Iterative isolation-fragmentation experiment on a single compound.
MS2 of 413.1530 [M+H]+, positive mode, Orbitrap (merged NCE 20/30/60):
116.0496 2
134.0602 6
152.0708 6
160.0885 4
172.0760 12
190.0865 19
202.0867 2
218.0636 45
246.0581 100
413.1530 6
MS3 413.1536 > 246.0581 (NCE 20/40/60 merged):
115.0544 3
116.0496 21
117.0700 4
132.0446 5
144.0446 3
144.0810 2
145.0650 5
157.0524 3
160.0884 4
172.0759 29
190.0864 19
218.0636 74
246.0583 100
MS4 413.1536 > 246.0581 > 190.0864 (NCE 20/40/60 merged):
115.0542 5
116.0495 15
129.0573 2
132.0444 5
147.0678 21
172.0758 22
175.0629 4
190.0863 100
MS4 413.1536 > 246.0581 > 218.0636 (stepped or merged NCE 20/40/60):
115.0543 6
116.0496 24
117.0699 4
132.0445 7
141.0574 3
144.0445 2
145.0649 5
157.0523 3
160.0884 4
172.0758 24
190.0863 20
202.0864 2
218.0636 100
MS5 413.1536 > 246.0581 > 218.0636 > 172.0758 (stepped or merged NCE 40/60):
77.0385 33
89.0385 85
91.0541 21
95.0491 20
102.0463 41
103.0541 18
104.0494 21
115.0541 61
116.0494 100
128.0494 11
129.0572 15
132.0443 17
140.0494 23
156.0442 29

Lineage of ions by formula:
C22H25N2O4S+ -(C9H13NO2)-> C13H12NO2S+ -(C2S)-> C11H12NO2+
C22H25N2O4S+ -(C9H13NO2)-> C13H12NO2S+ -(CO)-> C12H12NOS+ -(CH2S)-> C11H10NO+
formula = C22H24N2O4S
name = ethyl 5-{[(7-methoxy-4-methyl-2-quinolinyl)sulfanyl]acetyl}-2,4-dimethyl-1H-pyrrole-3-carboxylate
smiles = CCOC(=O)c1c(C)[nH]c(C(=O)CSc2cc(C)c3ccc(OC)cc3n2)c1C
